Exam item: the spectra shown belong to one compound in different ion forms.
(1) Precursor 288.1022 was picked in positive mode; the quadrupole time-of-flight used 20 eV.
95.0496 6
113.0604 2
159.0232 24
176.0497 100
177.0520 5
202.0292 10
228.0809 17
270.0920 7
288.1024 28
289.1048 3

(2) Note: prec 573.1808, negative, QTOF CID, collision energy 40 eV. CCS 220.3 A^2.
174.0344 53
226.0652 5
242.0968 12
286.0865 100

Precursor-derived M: 287.0949 from 288.1022 as [M+H]+, 287.0940 from 573.1808 as [2M-H]-.
{"formula": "C11H17N3O4S", "fragments": "from the [2M-H]- precursor, 286.0865 C11H16N3O4S-; 242.0968 C10H16N3O2S-; 226.0652 C9H12N3O2S-; 174.0344 C5H8N3O2S-", "smiles": "Cc1nc(S(=O)(=O)NC2(CC(=O)O)CCC2)cn1C"}
